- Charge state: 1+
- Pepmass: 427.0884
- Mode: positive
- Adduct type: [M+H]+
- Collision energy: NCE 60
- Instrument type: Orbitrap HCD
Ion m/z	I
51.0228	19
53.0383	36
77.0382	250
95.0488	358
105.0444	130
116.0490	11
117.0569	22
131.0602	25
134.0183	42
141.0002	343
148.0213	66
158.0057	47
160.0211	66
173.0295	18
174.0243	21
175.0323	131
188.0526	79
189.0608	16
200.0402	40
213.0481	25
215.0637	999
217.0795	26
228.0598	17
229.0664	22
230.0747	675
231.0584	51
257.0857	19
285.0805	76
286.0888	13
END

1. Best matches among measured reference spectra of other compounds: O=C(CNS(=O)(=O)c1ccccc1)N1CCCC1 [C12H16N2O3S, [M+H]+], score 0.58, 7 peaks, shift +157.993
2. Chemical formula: C20H18N4O3S2
3. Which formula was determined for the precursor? C20H19N4O3S2+
4. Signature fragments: 77.0382 = phenyl
5. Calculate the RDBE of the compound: 14
6. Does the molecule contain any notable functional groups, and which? sulfonamide; benzene ring; thiazole
7. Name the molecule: N-({3-[3-(2-ETHYL-1,3-THIAZOL-4-YL)PHENYL]-1,2,4-OXADIAZOL-5-YL}METHYL)BENZENESULFONAMIDE
8. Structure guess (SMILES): CCc1nc(-c2cccc(-c3noc(CNS(=O)(=O)c4ccccc4)n3)c2)cs1
